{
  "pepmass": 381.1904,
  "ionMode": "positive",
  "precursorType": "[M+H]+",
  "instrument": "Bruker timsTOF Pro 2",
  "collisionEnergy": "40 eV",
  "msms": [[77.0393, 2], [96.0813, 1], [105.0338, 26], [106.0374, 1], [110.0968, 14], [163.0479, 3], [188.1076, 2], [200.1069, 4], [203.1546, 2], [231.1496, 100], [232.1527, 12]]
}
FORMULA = C19H23F3N4O
SMILES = O=C(NCC1CCCN(Cc2nccn2CC(F)(F)F)C1)c1ccccc1
